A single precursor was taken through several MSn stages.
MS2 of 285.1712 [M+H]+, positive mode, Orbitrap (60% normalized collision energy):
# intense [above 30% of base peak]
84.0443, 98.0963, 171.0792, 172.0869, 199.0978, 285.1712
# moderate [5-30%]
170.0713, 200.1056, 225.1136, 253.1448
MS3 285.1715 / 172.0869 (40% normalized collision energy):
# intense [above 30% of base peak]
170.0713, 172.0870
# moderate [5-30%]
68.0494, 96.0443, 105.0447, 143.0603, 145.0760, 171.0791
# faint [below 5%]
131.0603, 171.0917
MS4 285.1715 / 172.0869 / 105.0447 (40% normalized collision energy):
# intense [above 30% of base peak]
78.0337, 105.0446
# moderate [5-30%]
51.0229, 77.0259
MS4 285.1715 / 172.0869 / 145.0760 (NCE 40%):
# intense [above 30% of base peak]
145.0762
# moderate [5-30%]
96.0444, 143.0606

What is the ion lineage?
C16H21N4O+, minus C6H11NO gives C10H10N3+, minus C4H5N gives C6H5N2+
C16H21N4O+, minus C6H11NO gives C10H10N3+, minus CHN gives C9H9N2+
Formula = C16H20N4O
Smiles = n1c(C)cc(N2CCC(CO)CC2)nc1-c1cccnc1
